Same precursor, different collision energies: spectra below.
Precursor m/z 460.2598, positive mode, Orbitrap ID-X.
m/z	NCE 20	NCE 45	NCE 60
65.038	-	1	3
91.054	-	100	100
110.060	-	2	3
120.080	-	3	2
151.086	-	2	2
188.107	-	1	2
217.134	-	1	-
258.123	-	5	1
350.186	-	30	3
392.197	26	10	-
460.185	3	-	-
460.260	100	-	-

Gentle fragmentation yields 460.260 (C28H34N3O3+) as the main ion, while stronger fragmentation makes 91.054 (C7H7+) the main ion.
Determine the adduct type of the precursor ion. [M+H-H2O]+. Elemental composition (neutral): C28H35N3O4. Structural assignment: COc1ccc(C(=O)N(C2CCCC2)C2(C(=O)NCc3ccccc3)CCN(C(C)=O)CC2)cc1. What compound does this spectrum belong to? 1-ACETYL-N-BENZYL-4-(N-CYCLOPENTYL4-METHOXYBENZAMIDO)PIPERIDINE-4-CARBOXAMIDE.
